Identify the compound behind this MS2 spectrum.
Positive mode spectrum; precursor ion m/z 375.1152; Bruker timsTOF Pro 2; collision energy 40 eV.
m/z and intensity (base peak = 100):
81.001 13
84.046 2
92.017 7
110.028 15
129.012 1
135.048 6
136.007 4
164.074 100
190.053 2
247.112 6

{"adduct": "[M+H]+", "formula": "C16H23ClN2O4S", "smiles": "C1CN(C(=O)NCC(C)Oc2ccc(Cl)cc2)C(C)CCS1(=O)=O"}
